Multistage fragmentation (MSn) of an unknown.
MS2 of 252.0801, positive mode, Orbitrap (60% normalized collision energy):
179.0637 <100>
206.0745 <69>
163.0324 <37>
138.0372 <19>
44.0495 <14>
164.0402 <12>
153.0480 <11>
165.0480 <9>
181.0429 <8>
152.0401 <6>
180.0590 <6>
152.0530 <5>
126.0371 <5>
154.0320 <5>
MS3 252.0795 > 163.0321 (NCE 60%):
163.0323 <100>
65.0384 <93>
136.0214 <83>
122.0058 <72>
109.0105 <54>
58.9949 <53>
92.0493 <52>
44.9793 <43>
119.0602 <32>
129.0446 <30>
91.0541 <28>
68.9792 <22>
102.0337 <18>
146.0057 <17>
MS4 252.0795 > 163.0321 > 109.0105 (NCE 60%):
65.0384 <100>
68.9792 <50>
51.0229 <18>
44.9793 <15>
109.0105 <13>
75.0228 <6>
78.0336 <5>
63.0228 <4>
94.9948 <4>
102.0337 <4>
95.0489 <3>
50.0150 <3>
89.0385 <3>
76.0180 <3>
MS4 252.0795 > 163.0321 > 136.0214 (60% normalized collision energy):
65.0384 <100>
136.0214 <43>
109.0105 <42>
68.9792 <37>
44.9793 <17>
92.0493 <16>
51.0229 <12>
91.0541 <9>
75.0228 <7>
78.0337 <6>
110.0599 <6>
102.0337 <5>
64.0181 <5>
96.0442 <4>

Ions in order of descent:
C11H14N3O2S+ -(C3H7NO2)-> C8H7N2S+ -(C2H2N2)-> C6H5S+
C11H14N3O2S+ -(C3H7NO2)-> C8H7N2S+ -(CHN)-> C7H6NS+
Which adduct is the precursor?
[M+H]+
Based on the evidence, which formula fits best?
C11H13N3O2S
Structure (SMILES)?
C(=O)(O)C(C)Nc1ncnc2sc(C)c(C)c12
